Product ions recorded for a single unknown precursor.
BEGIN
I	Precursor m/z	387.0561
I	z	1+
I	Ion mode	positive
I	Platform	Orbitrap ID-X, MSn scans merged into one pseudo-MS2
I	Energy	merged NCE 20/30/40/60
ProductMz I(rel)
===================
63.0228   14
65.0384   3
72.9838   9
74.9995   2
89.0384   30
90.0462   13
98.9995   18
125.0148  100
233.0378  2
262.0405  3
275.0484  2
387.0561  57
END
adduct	[M+H]+
neutral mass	386.0492
formula	C19H15ClN2O3S
groups	thioether, benzene ring, aryl chloride
smiles	O=c1c(SCc2cccc(Cl)c2)nccn1-c1ccc2c(c1)OCCO2
